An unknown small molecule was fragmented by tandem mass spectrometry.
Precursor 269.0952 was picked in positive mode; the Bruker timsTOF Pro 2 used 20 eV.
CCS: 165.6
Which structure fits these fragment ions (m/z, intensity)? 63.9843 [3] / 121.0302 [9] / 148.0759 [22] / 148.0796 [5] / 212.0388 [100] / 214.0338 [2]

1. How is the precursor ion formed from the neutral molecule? [M+H]+
2. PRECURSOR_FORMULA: C12H17N2O3S+
3. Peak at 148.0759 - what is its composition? C9H10NO+
4. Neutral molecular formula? C12H16N2O3S
5. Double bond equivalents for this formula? 6
6. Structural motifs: amide, sulfonamide, benzene ring
7. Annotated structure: CCNS(=O)(=O)c1ccc(C(=O)NC2CC2)cc1
8. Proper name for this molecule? N-cyclopropyl-4-(ethylsulfamoyl)benzamide
